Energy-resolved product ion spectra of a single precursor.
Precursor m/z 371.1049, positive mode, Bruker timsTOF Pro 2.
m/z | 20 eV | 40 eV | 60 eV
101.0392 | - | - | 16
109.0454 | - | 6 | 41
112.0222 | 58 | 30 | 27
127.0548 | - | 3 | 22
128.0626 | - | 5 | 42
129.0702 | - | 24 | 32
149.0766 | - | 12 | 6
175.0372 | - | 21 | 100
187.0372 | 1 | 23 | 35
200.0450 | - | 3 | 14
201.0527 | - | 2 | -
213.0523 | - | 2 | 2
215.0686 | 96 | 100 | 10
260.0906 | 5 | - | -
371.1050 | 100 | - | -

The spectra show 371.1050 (C17H18F3N2O2S+) as the strongest signal at low energy, with 175.0372 (C8H6F3O+) taking its place at high energy.
1. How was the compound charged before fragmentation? [M+H]+
2. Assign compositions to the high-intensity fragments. 215.0686 C11H10F3O+, 200.0450 C10H7F3O+, 187.0372 C9H6F3O+, 175.0372 C8H6F3O+, 129.0702 C10H9+, 128.0626 C10H8+
3. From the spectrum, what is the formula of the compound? C17H17F3N2O2S
4. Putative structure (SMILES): CC(NC(=O)C1(c2cccc(OC(F)(F)F)c2)CCC1)c1nccs1
5. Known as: N-[(1S)-1-(1,3-thiazol-2-yl)ethyl]-1-[3-(trifluoromethoxy)phenyl]cyclobutane-1-carboxamide
